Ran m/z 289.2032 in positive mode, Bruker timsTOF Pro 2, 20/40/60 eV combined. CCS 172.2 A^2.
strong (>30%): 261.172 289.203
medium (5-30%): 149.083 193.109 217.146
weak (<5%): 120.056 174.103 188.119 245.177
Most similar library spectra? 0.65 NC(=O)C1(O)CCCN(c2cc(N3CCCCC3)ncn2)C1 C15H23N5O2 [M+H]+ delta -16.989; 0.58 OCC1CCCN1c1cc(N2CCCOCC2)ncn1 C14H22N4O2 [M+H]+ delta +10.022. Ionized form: [M+H]+. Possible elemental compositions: C14H29N2O2P (-2.6 ppm), C16H24N4O (+3.2 ppm), C15H29ClN2O (-3.2 ppm), C15H28O5 (+7.8 ppm); 9 CHNOPSFCl formulas within 10 ppm. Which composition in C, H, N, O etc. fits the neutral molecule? C16H24N4O. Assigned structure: c1cc(N2CCC3(CCC3)CC2)nc(N2CCOCC2)n1. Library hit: 7-[2-(morpholin-4-yl)pyrimidin-4-yl]-7-azaspiro[3.5]nonane.
